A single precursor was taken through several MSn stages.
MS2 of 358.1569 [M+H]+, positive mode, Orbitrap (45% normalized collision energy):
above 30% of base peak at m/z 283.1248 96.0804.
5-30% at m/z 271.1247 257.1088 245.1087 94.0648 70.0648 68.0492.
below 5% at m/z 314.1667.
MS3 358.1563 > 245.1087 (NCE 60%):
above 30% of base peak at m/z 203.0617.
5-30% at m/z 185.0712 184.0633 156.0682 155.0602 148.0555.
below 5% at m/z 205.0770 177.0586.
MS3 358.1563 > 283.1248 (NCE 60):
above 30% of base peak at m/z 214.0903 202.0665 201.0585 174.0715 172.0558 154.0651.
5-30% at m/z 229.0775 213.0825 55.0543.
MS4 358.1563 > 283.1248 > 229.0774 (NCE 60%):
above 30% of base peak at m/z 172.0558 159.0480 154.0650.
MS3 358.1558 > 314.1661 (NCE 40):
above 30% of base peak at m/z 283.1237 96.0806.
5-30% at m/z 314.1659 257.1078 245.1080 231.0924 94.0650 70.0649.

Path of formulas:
C19H21FN3O3+ -(C5H7NO2)-> C14H14FN2O+
C19H21FN3O3+ -(C2H5NO2)-> C17H16FN2O+ -(C4H6)-> C13H10FN2O+
C19H21FN3O3+ -(CO2)-> C18H21FN3O+
1. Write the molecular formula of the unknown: C19H20FN3O3
2. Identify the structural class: Quinoline carboxylic acids
3. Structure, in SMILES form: N1(c2cc3c(cc2F)c(=O)c(C(=O)O)cn3C2CC2)CC2CC1CN2C
4. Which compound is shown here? Danofloxacin
